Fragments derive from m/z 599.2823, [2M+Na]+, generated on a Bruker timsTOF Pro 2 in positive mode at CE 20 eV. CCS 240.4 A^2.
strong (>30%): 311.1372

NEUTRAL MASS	288.1474
FORMULA	C16H20N2O3
PRECURSOR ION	C32H40N4NaO6+
